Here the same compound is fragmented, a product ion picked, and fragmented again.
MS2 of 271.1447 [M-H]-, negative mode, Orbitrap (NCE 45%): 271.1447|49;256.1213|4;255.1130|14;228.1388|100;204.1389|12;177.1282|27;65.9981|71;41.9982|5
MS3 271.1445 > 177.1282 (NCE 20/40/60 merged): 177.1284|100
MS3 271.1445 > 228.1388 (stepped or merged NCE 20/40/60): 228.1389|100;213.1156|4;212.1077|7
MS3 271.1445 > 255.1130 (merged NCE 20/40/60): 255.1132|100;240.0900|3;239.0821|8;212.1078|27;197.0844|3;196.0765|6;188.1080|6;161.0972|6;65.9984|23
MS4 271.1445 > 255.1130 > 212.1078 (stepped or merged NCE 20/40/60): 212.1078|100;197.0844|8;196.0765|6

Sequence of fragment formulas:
C16H19N2O2- -(C4H2N2O)-> C12H17O-
C16H19N2O2- -(CHNO)-> C15H18NO-
C16H19N2O2- -(CH4)-> C15H15N2O2- -(CHNO)-> C14H14NO-
Molecular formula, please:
C16H20N2O2
Enter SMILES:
CC(C)c1cc(C=C(C#N)C(N)=O)cc(C(C)C)c1O
